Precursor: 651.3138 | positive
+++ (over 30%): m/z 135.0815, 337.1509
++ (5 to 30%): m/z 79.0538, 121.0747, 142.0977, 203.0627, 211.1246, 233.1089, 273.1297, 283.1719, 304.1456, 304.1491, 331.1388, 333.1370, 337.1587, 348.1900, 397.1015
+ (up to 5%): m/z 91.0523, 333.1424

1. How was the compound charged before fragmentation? [2M+Na]+
2. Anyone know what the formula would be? C18H22N2O3
3. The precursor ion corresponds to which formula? C36H44N4NaO6+
4. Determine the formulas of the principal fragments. 211.1246 C14H15N2+, 135.0815 C9H11O+, 79.0538 C6H7+
5. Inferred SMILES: COc1ccc(C(C)NC(=O)c2ccc(OC(C)C)nc2)cc1
6. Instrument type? Bruker timsTOF Pro 2
7. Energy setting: 60 eV
8. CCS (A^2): 260.8
